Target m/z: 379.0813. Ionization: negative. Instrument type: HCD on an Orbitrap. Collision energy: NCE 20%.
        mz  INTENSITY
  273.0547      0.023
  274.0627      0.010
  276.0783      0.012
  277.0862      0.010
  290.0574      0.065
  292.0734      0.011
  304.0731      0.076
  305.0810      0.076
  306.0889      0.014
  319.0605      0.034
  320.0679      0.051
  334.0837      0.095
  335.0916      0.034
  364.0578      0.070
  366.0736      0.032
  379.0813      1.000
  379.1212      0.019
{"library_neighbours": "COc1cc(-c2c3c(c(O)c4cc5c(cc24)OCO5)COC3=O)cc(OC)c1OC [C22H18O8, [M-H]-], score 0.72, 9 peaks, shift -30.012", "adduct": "[M-H]-", "neutral_mass": "380.0896", "formula": "C21H16O7", "np_class": "Shikimates and Phenylpropanoids > Lignans", "groups": "lactone, phenol, methoxy, benzene ring", "name": "Diphyllin", "smiles": "COc1cc2c(O)c3c(c(-c4ccc5c(c4)OCO5)c2cc1OC)C(=O)OC3", "reported_from": "Cleistanthus collinus, Justicia procumbens, Taiwania cryptomerioides and others"}
